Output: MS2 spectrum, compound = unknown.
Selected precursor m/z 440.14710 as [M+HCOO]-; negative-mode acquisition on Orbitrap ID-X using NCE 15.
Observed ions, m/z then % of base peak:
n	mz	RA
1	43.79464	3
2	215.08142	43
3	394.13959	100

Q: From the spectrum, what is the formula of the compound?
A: C21H21N3O5
Q: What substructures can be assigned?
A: amide, methoxy, benzene ring
Q: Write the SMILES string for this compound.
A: COc1cc(NC(=O)c2nn(-c3ccc(C)cc3)c(=O)cc2OC)cc(OC)c1
